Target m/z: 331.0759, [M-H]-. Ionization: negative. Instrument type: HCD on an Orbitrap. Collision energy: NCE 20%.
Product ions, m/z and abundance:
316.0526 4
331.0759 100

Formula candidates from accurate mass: C16H16N2O4S (+0.3 ppm), C9H22ClN4O3PS (-2.1 ppm), C11H23Cl2N2O3P (+2.5 ppm), C19H15F3S (-4.5 ppm); 47 CHNOPSFCl formulas within 5 ppm
MolecularFormula: C16H16N2O4S
Annotate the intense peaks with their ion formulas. 316.0526 C15H12N2O4S-
Which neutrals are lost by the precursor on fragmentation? CH3 (a methyl radical) to 316.0526
Name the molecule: 4-ETHYL-N-(3-METHYL-2-OXO-2,3-DIHYDRO-1,3-BENZOXAZOL-6-YL)BENZENE-1-SULFONAMIDE
Give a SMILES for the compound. c12ccc(NS(=O)(=O)c3ccc(CC)cc3)cc1oc(=O)n2C
